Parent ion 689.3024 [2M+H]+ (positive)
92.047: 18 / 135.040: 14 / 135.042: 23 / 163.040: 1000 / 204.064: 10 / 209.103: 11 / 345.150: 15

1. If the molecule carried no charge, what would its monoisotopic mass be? 344.1485
2. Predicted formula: C17H20N4O4
3. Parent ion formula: C34H41N8O8+
4. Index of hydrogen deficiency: 10
5. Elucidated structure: COC1CN(C(=O)c2ccc3c(c2)OCCO3)CC1c1cn(C)nn1
6. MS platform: Bruker timsTOF Pro 2
7. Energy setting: 60 eV
